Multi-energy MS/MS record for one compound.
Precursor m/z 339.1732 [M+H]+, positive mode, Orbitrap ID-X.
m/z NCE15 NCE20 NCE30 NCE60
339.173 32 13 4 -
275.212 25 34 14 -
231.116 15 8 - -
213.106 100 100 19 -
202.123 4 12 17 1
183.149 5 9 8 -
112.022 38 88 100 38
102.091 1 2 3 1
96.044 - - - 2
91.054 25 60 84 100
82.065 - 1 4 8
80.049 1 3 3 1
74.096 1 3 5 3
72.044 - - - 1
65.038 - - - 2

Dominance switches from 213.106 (C10H17N2OS+) to 91.054 (C7H7+) across the collision energy range.
Formula	C17H26N2O3S
Smiles	CCN(CC)C(=O)C1CCN(S(=O)(=O)Cc2ccccc2)CC1
